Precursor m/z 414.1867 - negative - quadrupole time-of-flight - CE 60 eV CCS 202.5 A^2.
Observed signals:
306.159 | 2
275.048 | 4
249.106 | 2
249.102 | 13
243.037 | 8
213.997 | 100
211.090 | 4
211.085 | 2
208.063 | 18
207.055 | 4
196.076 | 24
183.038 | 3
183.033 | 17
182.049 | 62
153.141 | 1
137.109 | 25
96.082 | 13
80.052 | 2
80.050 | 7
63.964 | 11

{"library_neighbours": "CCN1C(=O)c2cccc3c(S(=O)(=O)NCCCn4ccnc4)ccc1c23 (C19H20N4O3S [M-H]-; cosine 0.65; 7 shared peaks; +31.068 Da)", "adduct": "[M-H]-", "formula": "C22H29N3O3S", "fragments": "213.997 C11H4NO2S-; 137.109 C8H13N2-; 96.082 C6H10N-", "smiles": "CCN1C(=O)c2cccc3c(S(=O)(=O)NC4CC(C)(C)NC(C)(C)C4)ccc1c23"}
